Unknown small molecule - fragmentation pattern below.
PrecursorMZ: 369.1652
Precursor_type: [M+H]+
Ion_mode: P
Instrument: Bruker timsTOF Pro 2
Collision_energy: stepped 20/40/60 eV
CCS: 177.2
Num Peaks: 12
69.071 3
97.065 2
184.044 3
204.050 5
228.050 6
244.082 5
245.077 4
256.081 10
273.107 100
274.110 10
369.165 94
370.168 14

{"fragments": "273.107 C10H12F3N6+, 256.081 C10H9F3N5+, 228.050 C8H5F3N5+", "formula": "C16H19F3N6O", "name": "N-(1-cyclopentanecarbonylpyrrolidin-3-yl)-2-(trifluoromethyl)-9H-purin-6-amine", "smiles": "O=C(C1CCCC1)N1CCC(Nc2nc(C(F)(F)F)nc3[nH]cnc23)C1"}
